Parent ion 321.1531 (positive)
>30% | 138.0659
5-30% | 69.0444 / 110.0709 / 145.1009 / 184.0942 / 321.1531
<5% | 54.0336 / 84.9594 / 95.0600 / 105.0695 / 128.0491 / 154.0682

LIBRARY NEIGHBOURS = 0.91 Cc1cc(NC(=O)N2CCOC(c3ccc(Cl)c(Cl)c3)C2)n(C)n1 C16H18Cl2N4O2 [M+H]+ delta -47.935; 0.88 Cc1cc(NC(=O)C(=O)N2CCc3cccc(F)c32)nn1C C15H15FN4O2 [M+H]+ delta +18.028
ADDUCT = [M+H]+
NEUTRAL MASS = 320.1460
FORMULA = C13H19F3N4O2
FRAGMENTS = 184.0942 C7H13F3NO+; 138.0659 C6H8N3O+; 110.0709 C5H8N3+; 69.0444 C3H5N2+
RDBE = 5
GROUPS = alcohol, urea, pyrazole, trifluoromethyl
SMILES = n1(C)nc(C)cc1NC(=O)N1CCCC(O)(C(F)(F)F)CC1
INSTRUMENT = Orbitrap ID-X
COLLISION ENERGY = stepped or merged NCE 20/30/60
